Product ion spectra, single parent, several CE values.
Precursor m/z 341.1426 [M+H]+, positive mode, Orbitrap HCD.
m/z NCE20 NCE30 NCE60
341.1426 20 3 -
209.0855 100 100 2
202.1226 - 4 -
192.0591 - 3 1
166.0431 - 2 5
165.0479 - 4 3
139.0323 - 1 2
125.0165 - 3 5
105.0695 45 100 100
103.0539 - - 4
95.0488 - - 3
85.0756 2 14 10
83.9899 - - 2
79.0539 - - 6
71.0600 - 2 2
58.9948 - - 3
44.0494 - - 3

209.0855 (C9H13N4S+) is most intense at low collision energy but is overtaken by 105.0695 (C8H9+) at high collision energy.
{"fragments": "209.0855 C9H13N4S+, 105.0695 C8H9+, 85.0756 C4H9N2+", "formula": "C18H20N4OS", "smiles": "C1CN(c2snc(C)c2C#N)CCN1C(=O)Cc1ccc(C)cc1"}
